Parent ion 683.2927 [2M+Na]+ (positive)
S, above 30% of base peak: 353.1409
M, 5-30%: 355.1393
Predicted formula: C17H22N4OS. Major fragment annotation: 353.1409 C17H22N4NaOS+. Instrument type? Bruker timsTOF Pro 2. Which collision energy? 20 eV. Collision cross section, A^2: 268.9.
